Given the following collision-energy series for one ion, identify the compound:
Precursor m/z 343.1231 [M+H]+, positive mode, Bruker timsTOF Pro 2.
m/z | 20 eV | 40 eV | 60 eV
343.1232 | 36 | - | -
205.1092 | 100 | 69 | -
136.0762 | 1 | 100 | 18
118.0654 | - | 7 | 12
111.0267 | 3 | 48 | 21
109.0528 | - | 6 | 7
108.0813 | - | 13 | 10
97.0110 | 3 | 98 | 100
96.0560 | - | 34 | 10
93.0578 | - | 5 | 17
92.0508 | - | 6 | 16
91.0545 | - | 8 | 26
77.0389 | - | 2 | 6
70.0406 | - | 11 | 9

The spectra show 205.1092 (C10H13N4O+) as the strongest signal at low energy, with 97.0110 (C5H5S+) taking its place at high energy.
1. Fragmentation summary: 205.1092 C10H13N4O+, 136.0762 C8H10NO+, 118.0654 C8H8N+, 111.0267 C6H7S+, 108.0813 C7H10N+, 97.0110 C5H5S+, 96.0560 C4H6N3+, 93.0578 C6H7N+
2. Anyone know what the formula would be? C17H18N4O2S
3. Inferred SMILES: O=C(CCc1ccsc1)Nc1cccc(OCCn2cncn2)c1
